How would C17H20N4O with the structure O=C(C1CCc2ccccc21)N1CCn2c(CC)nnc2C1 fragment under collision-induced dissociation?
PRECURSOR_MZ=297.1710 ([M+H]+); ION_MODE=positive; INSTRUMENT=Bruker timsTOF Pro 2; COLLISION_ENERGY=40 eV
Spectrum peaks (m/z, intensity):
#M/Z | rel. int.
117.071 | 100
153.114 | 21
115.055 | 15
110.072 | 13
297.172 | 7
91.055 | 5
98.072 | 3
125.095 | 2
CCS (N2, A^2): 166.9
